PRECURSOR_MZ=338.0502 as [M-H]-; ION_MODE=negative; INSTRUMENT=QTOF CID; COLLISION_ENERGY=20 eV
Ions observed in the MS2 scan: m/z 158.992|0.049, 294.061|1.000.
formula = C15H14FNO5S
smiles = COc1ccccc1CNS(=O)(=O)c1ccc(F)c(C(=O)O)c1
